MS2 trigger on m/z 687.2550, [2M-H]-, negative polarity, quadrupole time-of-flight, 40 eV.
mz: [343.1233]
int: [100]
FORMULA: C17H20N4O2S
